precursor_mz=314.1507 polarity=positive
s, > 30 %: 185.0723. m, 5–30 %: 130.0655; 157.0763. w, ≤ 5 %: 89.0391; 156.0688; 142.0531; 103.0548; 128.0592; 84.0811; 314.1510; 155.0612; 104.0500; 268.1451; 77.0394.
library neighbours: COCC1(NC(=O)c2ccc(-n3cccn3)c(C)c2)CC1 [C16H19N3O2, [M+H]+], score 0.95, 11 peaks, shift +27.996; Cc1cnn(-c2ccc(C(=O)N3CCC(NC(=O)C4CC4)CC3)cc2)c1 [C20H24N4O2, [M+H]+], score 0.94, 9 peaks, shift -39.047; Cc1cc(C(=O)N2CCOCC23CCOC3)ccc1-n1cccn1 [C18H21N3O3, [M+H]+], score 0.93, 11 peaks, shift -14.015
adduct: [M+H]+
formula: C17H19N3O3
smiles: Cc1cc(C(=O)N2CCCC2(C)C(=O)O)ccc1-n1cccn1
instrument: Bruker timsTOF Pro 2
collision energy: stepped 20/40/60 eV
ccs: 175.8
